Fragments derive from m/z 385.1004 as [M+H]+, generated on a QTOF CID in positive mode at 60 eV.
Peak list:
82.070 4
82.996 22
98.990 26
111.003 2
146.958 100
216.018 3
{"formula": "C15H20N4O4S2", "smiles": "CC(=O)NC(C)(C)c1noc(C2CCCN2S(=O)(=O)c2cccs2)n1"}
